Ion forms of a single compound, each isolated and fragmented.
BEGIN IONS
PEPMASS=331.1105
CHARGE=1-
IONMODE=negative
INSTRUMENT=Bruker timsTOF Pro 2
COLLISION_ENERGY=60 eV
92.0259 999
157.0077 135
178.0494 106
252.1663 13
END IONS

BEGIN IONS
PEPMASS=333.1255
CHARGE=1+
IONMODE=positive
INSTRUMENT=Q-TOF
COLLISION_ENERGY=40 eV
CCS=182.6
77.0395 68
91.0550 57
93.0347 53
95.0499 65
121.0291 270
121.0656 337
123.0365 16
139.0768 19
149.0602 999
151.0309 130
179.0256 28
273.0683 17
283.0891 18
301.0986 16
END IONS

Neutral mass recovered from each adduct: 332.1178 from 331.1105 as [M-H]-, 332.1182 from 333.1255 as [M+H]+.
Question: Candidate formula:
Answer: C17H17FN2O4
Question: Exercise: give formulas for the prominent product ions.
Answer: from the [M+H]+ precursor, 151.0309 C7H4FN2O+, 149.0602 C9H9O2+
Question: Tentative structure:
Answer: CCOc1cccc(C(=O)Nc2ccc(F)c(NC(=O)OC)c2)c1
